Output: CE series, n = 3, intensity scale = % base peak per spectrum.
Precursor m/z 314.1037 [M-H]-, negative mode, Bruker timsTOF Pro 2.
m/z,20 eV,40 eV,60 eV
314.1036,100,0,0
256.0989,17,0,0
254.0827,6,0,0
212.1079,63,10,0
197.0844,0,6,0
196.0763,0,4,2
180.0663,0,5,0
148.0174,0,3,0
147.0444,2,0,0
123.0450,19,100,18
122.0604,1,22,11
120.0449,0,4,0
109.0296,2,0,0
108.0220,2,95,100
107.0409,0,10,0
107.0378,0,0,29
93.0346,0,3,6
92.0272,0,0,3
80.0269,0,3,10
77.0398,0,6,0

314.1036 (C17H16NO5-) is most intense at low collision energy but is overtaken by 108.0220 (C6H4O2-) at high collision energy.
- Chemical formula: C17H17NO5
- What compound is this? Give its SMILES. COc1cccc(OCC(=O)NCc2cccc(C(=O)O)c2)c1
